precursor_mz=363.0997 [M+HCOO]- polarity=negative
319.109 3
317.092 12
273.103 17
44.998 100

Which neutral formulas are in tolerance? C16H15FN2O4 (-0.3 ppm), C11H16ClFN6O2 (+2.4 ppm), C19H14N2O3 (+3.3 ppm); 34 CHNOPSFCl formulas within 5 ppm. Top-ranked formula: C16H15FN2O4. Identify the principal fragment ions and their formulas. 319.109 C16H16FN2O4-, 273.103 C15H14FN2O2-, 44.998 CHO2-. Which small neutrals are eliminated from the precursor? CO2 (carbon dioxide) to 319.109. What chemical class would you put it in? Organoheterocyclic compounds > Quinolines and derivatives > Quinoline carboxylic acids. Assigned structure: CC1COc2c(C3(N)CC3)c(F)cc3c(=O)c(C(=O)O)cn1c23. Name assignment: Pazufloxacin. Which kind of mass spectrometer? Orbitrap ID-X. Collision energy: NCE 20%.
